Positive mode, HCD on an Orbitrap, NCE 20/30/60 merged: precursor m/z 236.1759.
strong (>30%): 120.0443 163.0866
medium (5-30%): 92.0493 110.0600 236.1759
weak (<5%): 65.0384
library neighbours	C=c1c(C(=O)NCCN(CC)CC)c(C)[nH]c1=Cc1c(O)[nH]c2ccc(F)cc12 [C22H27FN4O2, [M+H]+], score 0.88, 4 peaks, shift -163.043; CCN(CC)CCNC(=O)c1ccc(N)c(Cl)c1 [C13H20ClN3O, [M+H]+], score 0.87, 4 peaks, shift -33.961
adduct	[M+H]+
formula	C13H21N3O
precursor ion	C13H22N3O+
class	Benzene and substituted derivatives / Benzoic acids and derivatives
smiles	C(C)N(CC)CCNC(=O)c1ccc(N)cc1
name	Procainamide
